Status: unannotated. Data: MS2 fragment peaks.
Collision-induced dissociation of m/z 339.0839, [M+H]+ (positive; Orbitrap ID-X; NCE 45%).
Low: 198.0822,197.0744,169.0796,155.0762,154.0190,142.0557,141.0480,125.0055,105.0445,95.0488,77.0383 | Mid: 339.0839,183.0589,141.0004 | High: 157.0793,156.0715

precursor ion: C15H19N2O3S2+
formula: C15H18N2O3S2
groups: amide; benzene ring; thiazole
smiles: CC(C)(C)c1csc(NC(=O)CS(=O)(=O)c2ccccc2)n1
